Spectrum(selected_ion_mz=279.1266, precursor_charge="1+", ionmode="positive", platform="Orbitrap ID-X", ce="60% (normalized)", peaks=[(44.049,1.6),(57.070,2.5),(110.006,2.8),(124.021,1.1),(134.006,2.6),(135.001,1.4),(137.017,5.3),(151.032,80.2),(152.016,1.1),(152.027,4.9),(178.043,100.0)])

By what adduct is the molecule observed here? [M+H]+
Any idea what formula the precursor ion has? C13H19N4OS+
Give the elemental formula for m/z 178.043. C8H8N3S+
Do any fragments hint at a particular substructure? 57.070 = butyl cation
Which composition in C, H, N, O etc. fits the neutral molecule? C13H18N4OS
What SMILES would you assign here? CC(Nc1ncnc2ccsc12)C(=O)NC(C)(C)C
